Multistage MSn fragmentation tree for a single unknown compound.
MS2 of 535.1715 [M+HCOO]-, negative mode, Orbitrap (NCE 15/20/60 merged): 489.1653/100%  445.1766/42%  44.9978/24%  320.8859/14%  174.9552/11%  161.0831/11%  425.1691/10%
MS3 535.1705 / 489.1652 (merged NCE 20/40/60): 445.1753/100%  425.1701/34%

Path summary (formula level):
C24H23F4N6O4-, minus CH2O2 gives C23H21F4N6O2-
1. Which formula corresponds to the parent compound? C23H22F4N6O2
2. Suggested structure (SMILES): Cc1cc(C(C)Nc2nccc(N3C(=O)OCC3C(C)F)n2)ncc1-c1ccnc(C(F)(F)F)c1
